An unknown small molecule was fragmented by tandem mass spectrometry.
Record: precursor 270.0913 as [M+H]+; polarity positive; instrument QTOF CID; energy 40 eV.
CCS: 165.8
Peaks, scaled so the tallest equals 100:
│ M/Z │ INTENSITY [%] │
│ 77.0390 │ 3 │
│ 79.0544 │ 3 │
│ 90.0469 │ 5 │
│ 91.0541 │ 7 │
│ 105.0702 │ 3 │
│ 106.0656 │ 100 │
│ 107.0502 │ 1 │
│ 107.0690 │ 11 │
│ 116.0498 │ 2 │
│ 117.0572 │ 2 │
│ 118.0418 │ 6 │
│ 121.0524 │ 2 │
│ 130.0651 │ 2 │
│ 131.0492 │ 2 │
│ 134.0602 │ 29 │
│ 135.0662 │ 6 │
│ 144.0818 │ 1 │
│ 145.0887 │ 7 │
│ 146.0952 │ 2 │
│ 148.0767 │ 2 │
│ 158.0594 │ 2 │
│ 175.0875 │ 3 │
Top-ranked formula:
C11H15N3O3S
Enter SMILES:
NC(=O)c1ccc(CN(C2CC2)S(N)(=O)=O)cc1
